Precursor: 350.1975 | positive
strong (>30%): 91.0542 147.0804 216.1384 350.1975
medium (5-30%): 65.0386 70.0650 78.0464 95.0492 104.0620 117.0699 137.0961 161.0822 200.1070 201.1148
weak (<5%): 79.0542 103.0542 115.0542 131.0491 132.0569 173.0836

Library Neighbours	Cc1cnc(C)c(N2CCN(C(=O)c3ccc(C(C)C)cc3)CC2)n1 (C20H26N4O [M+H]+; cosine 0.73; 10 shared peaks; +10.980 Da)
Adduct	[M+H]+
Candidate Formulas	C20H23N5O (-0.1 ppm), C14H28ClF4N3 (-1.6 ppm), C15H23F4N5 (+3.6 ppm), C19H27NO5 (+3.7 ppm); 15 CHNOPSFCl formulas within 5 ppm
Formula	C20H23N5O
Precursor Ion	C20H24N5O+
Diagnostic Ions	91.0542 = benzyl/tropylium
Groups	amide; benzene ring; pyridine; piperazine
Smiles	CC(C)c1ccc(C(=O)N2CCN(c3cccc4nncn34)CC2)cc1
Instrument	Orbitrap ID-X, MSn scans merged into one pseudo-MS2
Collision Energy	merged NCE 20/40/45/60
